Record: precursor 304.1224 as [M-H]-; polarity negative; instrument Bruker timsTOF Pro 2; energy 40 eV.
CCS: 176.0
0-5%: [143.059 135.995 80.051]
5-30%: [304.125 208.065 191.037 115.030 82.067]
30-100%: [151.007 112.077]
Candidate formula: C16H20ClN3O. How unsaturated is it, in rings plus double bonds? 8. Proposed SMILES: N#Cc1ccc(NCCCN2CCCCCC2=O)cc1Cl. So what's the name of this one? 2-chloro-4-{[3-(2-oxoazepan-1-yl)propyl]amino}benzonitrile.
